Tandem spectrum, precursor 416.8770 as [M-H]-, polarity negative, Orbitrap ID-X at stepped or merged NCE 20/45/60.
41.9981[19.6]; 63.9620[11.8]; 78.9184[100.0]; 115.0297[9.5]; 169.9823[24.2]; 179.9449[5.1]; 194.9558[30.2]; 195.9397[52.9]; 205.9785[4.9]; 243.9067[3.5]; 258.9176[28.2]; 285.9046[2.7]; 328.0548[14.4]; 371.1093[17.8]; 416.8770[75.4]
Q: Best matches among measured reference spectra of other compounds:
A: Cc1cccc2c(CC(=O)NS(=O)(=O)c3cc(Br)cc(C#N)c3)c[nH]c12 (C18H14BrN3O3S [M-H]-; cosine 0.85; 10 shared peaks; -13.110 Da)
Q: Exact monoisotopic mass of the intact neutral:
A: 417.8848
Q: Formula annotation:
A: C13H8BrClN2O3S2
Q: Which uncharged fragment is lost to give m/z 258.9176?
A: C6H3ClOS
Q: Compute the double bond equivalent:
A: 10
Q: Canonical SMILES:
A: N#Cc1cc(Br)cc(S(=O)(=O)NC(=O)Cc2ccc(Cl)s2)c1
